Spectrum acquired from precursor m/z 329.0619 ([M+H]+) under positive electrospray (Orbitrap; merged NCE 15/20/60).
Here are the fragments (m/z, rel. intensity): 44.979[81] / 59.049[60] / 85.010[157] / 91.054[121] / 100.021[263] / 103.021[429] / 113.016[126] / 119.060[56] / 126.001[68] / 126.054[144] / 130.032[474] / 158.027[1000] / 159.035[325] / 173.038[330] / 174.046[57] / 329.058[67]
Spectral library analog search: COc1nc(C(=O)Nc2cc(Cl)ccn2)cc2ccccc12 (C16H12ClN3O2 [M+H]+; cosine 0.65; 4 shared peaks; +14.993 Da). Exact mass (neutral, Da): 328.0551. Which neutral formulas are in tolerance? C13H16N2O4S2 (-1.6 ppm), C10H14F2N2O6S (+1.7 ppm), C11H7F3N6O3 (+4.4 ppm); 49 CHNOPSFCl formulas within 5 ppm. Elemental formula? C13H16N2O4S2. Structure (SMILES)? COC(=O)C1CC(=NNS(=O)(=O)c2ccc(C)cc2)CS1.
